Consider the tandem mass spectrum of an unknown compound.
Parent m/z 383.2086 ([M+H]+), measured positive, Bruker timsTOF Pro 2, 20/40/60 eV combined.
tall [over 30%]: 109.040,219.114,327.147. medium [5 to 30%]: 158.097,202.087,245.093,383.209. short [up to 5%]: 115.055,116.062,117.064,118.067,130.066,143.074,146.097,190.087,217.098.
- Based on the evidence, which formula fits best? C21H26N4O3
- Putative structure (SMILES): O=C(c1cnn(C(C)(C)C)c1C)N1CCc2c(cccc2N2CCOC2=O)C1
- Which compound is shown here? 3-[2-(1-tert-butyl-5-methyl-1H-pyrazole-4-carbonyl)-1,2,3,4-tetrahydroisoquinolin-5-yl]-1,3-oxazolidin-2-one
